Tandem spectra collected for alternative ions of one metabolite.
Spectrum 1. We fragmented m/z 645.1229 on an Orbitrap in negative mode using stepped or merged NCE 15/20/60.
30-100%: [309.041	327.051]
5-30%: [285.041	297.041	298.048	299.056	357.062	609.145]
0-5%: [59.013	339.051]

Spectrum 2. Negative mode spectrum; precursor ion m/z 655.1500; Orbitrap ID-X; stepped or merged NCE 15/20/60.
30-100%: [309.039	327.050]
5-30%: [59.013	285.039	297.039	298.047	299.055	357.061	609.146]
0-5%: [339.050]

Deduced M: 610.1535 from 645.1229 as [M+Cl]-; 610.1518 from 655.1500 as [M+HCOO]-.
{"formula": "C27H30O16", "fragments": "from the [M+HCOO]- precursor, 609.146 C27H29O16-; 327.050 C17H11O7-; 309.039 C17H9O6-; 299.055 C16H11O6-; 297.039 C16H9O6-", "class": "Flavonoids", "smiles": "O=c1cc(-c2ccc(O)c(O)c2)oc2c(C3OC(CO)C(O)C(O)C3OC3OC(CO)C(O)C(O)C3O)c(O)cc(O)c12", "name": "2''-O-beta-L-galactopyranosylorientin"}
